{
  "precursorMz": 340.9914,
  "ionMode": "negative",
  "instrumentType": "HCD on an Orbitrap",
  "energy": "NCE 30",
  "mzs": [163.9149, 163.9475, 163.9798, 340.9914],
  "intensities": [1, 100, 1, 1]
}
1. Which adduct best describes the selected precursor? [M-H]-
2. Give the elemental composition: C14H9Cl2FN2O3
3. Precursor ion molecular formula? C14H8Cl2FN2O3-
4. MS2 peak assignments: 163.9475 C5HCl2FN-
5. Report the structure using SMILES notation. COC(=O)c1cccc(NC(=O)c2cc(F)c(Cl)nc2Cl)c1
